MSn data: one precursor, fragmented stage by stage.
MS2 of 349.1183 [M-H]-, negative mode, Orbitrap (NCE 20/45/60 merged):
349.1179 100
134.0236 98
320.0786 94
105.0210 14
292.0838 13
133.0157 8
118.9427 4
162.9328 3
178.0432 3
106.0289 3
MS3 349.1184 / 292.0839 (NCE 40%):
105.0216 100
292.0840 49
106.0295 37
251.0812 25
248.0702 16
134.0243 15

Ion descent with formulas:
C20H17N2O4-, minus C3H5O gives C17H12N2O3-
Determine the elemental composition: C20H18N2O4. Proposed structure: CCOc1cccc(-c2nc3c(c(=O)[nH]2)Cc2cccc(C)c2O3)c1O.
